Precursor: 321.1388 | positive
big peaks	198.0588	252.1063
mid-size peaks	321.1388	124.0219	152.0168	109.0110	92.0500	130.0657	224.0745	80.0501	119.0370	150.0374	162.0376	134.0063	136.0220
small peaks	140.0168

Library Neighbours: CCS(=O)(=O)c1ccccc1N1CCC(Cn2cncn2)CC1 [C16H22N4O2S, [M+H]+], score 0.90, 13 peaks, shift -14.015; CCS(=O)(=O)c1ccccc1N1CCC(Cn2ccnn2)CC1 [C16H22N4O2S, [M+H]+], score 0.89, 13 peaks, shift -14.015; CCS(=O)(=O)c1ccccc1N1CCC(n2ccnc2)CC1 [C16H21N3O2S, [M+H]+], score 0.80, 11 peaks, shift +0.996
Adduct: [M+H]+
Formula: C15H20N4O2S
Fragments: 252.1063 C13H18NO2S+, 198.0588 C9H12NO2S+, 152.0168 C7H6NOS+, 124.0219 C6H6NS+, 109.0110 C6H5S+
Groups: sulfone, aniline nitrogen, benzene ring, piperidine
Smiles: CCS(=O)(=O)c1ccccc1N1CCC(n2ccnn2)CC1
Instrument: Bruker timsTOF Pro 2
Collision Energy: stepped 20/40/60 eV
Ccs: 167.9
